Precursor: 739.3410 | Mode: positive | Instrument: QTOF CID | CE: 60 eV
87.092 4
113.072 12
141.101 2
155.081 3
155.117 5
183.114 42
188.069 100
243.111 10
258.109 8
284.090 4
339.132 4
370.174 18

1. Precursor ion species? [2M+H]+
2. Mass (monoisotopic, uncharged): 369.1664
3. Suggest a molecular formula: C18H22F3N3O2
4. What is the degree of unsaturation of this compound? 8
5. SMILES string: CN1C(=O)CCC(C(=O)N2CCC(N)C2)C1c1ccc(C(F)(F)F)cc1
6. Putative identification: 5-[(3R)-3-aminopyrrolidine-1-carbonyl]-1-methyl-6-[4-(trifluoromethyl)phenyl]piperidin-2-one
